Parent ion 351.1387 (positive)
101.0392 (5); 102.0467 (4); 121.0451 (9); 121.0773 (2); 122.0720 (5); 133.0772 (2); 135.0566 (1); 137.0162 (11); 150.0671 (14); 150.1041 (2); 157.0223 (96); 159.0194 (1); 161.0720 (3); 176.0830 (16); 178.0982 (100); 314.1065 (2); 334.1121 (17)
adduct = [M+H]+
candidate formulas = C17H20ClFN4O (+1.3 ppm), C15H24F2N2OS2 (+4.6 ppm), C10H14F4N10 (-7.1 ppm); 80 CHNOPSFCl formulas within 10 ppm
formula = C17H20ClFN4O
fragments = 334.1121 C17H18ClFN3O+, 178.0982 C9H12N3O+, 157.0223 C8H7ClF+, 150.0671 C7H8N3O+, 121.0451 C8H6F+
smiles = CC(c1cccc(Cl)c1F)N1CCC(c2nc(C(N)=O)c[nH]2)CC1
instrument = Bruker timsTOF Pro 2
collision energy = 40 eV
ccs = 179.4
